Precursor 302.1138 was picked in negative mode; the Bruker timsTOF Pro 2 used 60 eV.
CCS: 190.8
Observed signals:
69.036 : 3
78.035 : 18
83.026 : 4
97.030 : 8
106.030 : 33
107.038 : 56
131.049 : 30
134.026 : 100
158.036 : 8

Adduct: [M-H]-
Formula: C15H17N3O4
Smiles: Cc1nc(COc2ccc(NC(=O)C3(O)CCC3)cc2)no1
